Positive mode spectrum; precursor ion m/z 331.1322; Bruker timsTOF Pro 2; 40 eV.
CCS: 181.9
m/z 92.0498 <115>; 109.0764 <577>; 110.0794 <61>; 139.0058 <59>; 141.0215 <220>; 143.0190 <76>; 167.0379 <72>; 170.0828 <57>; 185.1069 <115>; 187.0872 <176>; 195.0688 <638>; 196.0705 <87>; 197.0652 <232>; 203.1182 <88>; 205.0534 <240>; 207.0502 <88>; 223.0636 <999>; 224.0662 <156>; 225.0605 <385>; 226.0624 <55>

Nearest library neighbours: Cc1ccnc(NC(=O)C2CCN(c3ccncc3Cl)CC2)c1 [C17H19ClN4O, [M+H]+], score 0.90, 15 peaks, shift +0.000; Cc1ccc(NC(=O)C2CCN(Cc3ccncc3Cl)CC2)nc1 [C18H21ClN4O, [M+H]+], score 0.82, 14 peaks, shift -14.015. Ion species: [M+H]+. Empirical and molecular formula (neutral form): C17H19ClN4O. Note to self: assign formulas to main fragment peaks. 223.0636 C11H12ClN2O+, 195.0688 C10H12ClN2+, 109.0764 C6H9N2+. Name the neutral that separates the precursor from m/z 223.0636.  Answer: C6H8N2. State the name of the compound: 1-(3-chloropyridin-4-yl)-N-(6-methylpyridin-2-yl)piperidine-4-carboxamide. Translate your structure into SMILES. Cc1cccc(NC(=O)C2CCN(c3ccncc3Cl)CC2)n1.
